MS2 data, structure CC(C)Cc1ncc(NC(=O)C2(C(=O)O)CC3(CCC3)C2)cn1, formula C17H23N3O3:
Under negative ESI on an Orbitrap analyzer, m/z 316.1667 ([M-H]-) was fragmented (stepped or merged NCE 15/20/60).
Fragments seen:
[150.103,1.00] <C8H12N3->
[272.176,0.61] <C16H22N3O->
[107.048,0.36] <C5H5N3->
[316.167,0.03] <C17H22N3O3->
[109.028,0.02]
